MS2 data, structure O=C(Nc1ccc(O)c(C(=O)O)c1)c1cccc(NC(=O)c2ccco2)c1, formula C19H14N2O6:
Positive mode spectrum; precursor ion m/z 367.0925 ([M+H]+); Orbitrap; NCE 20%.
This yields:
strong (>30%): 349.0815 [C19H13N2O5+] 367.0921 [C19H15N2O6+] 214.0499 [C12H8NO3+]
medium (5-30%): 255.0765 [C14H11N2O3+] 95.0127 [C5H3O2+]
